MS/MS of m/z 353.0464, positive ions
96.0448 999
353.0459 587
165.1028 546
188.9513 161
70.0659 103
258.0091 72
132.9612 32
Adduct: [M+H]+
Formula: C16H14Cl2N2O3
Fragments: 258.0091 C11H10Cl2NO2+, 188.9513 C7H3Cl2O2+, 165.1028 C9H13N2O+, 96.0448 C5H6NO+, 70.0659 C4H8N+
Diagnostic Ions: 70.0659 = pyrrolinium (proline/pyrrolidine immonium)
Name: 3,5-dichloro-2-[3-(pyridin-3-yloxy)pyrrolidine-1-carbonyl]phenol
Smiles: O=C(c1c(O)cc(Cl)cc1Cl)N1CCC(Oc2cccnc2)C1
Instrument: Bruker timsTOF Pro 2
Collision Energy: stepped 20/40/60 eV
Ccs: 172.6
